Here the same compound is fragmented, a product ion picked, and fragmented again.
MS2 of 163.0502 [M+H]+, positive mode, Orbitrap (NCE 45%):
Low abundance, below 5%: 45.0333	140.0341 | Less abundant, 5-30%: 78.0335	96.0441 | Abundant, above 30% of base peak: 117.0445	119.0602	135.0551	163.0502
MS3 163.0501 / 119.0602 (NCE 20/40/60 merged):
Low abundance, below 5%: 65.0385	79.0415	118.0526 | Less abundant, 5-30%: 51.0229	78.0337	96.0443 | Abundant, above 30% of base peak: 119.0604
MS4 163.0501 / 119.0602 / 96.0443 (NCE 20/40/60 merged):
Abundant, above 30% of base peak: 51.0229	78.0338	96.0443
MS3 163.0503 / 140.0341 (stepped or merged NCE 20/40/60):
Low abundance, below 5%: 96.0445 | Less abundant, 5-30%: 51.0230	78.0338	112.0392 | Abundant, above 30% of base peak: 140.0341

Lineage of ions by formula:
C8H7N2O2+, minus CO2 gives C7H7N2+
FORMULA	C8H6N2O2
SMILES	O=C(O)c1ccc2nccn2c1
